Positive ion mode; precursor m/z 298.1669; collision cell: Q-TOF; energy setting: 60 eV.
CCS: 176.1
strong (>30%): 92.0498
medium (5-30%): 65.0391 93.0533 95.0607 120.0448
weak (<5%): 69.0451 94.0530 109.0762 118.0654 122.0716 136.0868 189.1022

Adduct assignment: [M+H]+. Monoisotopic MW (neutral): 297.1590. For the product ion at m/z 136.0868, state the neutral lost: C9H10N2O. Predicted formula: C16H19N5O. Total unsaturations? 10. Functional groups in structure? amide; aniline nitrogen; pyridine; piperazine; pyrimidine. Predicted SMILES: Cc1nccc(N2CCN(C(=O)c3cccnc3C)CC2)n1.
